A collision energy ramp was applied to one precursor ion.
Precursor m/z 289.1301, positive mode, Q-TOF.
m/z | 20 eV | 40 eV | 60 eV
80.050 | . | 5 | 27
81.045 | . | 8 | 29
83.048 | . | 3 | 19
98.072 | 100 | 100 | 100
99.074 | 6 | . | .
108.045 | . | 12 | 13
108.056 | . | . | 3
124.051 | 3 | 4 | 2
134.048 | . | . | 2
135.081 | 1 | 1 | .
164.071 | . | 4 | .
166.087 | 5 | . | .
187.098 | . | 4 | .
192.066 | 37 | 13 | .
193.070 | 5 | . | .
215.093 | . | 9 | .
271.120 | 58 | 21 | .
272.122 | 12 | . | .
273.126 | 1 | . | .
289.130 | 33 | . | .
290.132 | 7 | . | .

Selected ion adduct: [M+H]+. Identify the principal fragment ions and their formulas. 271.120 C14H15N4O2+; 192.066 C10H10NO3+; 108.045 C6H6NO+; 98.072 C4H8N3+; 81.045 C4H5N2+; 80.050 C5H6N+. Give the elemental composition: C14H16N4O3. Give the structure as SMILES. c1(NC(=O)c2cc(NC(=O)CC)ccc2O)ccn(C)n1.
